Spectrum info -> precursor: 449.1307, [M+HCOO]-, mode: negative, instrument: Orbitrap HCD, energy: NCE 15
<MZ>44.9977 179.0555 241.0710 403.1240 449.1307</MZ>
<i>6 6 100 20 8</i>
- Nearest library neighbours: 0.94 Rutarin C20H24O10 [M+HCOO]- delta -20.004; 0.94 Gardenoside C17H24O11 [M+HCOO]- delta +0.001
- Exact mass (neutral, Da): 404.1319
- What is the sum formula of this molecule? C17H24O11
- So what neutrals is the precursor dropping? CH2O2 (formic acid from the adduct) to 403.1240
- Biosynthetic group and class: Terpenoids / Monoterpenoids
- Please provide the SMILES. COC(=O)C1=COC(OC2OC(CO)C(O)C(O)C2O)C2C(CO)=CC(O)C12
- Occurrence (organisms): Gardenia jasminoides, Mussaenda pubescens, Rothmannia macrophylla, Rothmannia globosa and 7 more
